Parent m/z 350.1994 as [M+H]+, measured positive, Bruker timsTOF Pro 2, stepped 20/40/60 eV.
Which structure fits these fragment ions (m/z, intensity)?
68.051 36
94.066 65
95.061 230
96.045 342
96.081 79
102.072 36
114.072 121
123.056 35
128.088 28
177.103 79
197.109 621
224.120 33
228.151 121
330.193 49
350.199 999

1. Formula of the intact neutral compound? C17H24FN5O2
2. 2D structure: Cc1cc(CN2CC(F)CC2CN(C)C(=O)Cc2cnn(C)c2)on1
